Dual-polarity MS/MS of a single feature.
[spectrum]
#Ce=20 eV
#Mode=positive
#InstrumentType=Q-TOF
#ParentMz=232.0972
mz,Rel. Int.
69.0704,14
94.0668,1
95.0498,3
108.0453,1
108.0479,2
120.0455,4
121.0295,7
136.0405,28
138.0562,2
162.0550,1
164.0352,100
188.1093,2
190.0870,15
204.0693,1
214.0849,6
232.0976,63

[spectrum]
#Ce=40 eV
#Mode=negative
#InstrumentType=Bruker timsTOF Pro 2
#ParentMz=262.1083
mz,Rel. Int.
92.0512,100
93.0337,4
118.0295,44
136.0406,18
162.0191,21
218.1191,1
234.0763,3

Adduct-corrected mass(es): 263.1161 from 232.0972 as [M+H-CH3OH]+, 263.1156 from 262.1083 as [M-H]-.
State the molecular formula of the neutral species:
C14H17NO4
Major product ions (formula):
from the [M+H-CH3OH]+ precursor, 190.0870 C11H12NO2+; 164.0352 C8H6NO3+; 136.0405 C7H6NO2+; 121.0295 C7H5O2+; 69.0704 C5H9+
Enter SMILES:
c1cc(C(=O)O)ccc1NC(=O)CC1(OC)CCC1
Annotated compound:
4-[2-(1-methoxycyclobutyl)acetamido]benzoic acid
